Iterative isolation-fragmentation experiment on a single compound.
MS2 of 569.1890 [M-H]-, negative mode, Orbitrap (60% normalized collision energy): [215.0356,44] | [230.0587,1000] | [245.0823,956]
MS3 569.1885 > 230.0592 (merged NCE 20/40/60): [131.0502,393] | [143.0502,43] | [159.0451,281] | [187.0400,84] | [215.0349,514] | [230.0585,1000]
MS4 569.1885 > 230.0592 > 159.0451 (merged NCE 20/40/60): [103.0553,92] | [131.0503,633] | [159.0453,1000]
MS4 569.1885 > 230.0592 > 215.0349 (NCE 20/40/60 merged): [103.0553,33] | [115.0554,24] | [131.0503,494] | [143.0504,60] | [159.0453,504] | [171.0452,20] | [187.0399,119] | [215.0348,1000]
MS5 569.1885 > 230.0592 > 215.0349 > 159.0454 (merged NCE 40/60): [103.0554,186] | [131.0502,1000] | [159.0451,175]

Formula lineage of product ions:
C26H33O14- -(C13H23O10)-> C13H10O4- -(CH3)-> C12H7O4- -(C2O2)-> C10H7O2-
1. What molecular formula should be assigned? C26H34O14
2. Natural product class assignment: Polyketides; Naphthalenes
3. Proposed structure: COc1cc(OC2OC(COC3OC(CO)C(O)C(O)C3O)C(O)C(O)C2O)c2c(O)c(C(C)=O)c(C)cc2c1
4. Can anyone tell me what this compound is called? Torachrysone gentiobioside
5. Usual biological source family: Fabaceae
